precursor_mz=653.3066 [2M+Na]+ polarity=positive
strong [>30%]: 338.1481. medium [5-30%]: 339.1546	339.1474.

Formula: C17H21N3O3
Fragments: 338.1481 C17H21N3NaO3+
Instrument: Bruker timsTOF Pro 2
Collision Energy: stepped 20/40 eV
Ccs: 238.4
